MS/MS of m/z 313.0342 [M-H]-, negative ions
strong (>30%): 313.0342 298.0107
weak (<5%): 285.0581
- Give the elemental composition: C16H10O7
- Key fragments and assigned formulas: 298.0107 C15H6O7-
- Assign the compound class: Isoflavonoids / Coumestans
- NP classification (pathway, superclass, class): Shikimates and Phenylpropanoids / Isoflavonoids / Coumestan
- Which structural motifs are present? phenol, methoxy, benzene ring, furan
- Structure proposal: COc1cc(O)c2c(c1)oc(=O)c1c3cc(O)c(O)cc3oc21
- Compound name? Wedelolactone
- Which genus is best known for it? Eclipta
- MS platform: Orbitrap ID-X
- Energy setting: NCE 20%
